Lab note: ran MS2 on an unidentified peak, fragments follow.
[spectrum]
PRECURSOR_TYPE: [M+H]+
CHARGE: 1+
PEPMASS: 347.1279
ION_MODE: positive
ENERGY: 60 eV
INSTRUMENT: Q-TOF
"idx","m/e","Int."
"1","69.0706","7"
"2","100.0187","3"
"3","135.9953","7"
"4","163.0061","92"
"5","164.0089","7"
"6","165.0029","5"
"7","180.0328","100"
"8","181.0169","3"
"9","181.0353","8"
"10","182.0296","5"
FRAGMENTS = 180.0328 C8H7ClN3+, 163.0061 C8H4ClN2+, 69.0706 C5H9+
FORMULA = C17H19ClN4O2
GROUPS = amide; pyridine; aryl chloride
SMILES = C(=O)(NC(C)C(=O)Nc1ccc2cc(Cl)cnc2n1)C1CCCC1
